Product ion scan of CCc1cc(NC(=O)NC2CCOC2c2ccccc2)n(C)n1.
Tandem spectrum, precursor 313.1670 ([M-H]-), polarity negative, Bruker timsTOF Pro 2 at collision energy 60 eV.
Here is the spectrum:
94.0418[13] C4H4N3-
95.0612[3] C5H7N2-
109.0646[100] C7H9O-
122.0721[9] C6H8N3-
124.0875[19] C6H10N3-
Ion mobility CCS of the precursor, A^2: 184.3
